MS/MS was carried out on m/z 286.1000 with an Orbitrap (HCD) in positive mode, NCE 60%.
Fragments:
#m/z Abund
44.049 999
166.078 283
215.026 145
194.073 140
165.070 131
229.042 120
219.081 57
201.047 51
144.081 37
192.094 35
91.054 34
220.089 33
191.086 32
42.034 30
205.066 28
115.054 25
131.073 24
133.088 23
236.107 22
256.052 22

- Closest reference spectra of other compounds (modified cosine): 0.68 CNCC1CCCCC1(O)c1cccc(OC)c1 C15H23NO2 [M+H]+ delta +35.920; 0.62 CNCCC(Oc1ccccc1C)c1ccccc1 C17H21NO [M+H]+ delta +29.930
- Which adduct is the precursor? [M+H]+
- Which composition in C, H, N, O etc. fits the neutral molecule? C17H16ClNO
- SMILES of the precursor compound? c12ccccc1C1CN(C)CC1c1cc(Cl)ccc1O2
- Library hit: Asenapine
